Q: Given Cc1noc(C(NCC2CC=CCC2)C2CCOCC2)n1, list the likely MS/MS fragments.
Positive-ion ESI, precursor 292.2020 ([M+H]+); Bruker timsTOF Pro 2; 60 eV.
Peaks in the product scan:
65.039 / 8 = C5H5+; 67.054 / 100 = C5H7+; 69.070 / 10 = C5H9+; 77.039 / 66 = C6H5+; 79.054 / 35 = C6H7+; 81.068 / 7; 82.066 / 7 = C5H8N+; 91.054 / 24 = C7H7+; 93.070 / 30 = C7H9+; 94.065 / 4 = C6H8N+; 95.086 / 80 = C7H11+; 97.065 / 66 = C6H9O+; 99.081 / 7 = C6H11O+; 108.082 / 3 = C7H10N+; 114.092 / 2 = C6H12NO+; 128.107 / 24 = C7H14NO+
